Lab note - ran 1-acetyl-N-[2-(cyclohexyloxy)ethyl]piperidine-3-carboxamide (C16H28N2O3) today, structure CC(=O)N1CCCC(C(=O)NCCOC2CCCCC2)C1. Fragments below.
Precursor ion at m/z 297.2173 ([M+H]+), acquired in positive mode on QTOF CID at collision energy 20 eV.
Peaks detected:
mz,intensity,formula
112.0764,45,C6H10NO+
154.0870,166,C8H12NO2+
172.0984,31,
197.1293,686,C10H17N2O2+
215.1400,999,C10H19N2O3+
297.2179,253,C16H29N2O3+
CCS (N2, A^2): 173.5
